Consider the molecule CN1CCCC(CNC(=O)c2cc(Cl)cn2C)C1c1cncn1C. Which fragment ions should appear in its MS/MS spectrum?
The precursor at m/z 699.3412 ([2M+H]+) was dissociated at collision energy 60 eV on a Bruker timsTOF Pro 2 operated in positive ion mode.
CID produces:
m/z	rel. int. %
83.061	76
110.096	100
141.102	51
Ion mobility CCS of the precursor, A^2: 254.8
